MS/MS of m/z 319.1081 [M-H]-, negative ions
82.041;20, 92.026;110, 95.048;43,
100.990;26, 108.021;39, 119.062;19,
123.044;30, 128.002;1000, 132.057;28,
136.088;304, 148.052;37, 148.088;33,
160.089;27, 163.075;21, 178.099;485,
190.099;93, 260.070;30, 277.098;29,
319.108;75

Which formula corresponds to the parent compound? C14H17ClN6O. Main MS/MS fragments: 190.099 C10H12N3O-, 178.099 C9H12N3O-, 136.088 C7H10N3-, 128.002 C4H3ClN3-, 92.026 C4H2N3-. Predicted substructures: amide; piperidine; pyrazole; pyrimidine; aryl chloride. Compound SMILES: CC(=O)Nc1c[nH]nc1C1CCCN(c2ncc(Cl)cn2)C1. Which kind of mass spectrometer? Bruker timsTOF Pro 2. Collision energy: 40 eV. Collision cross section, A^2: 178.9.
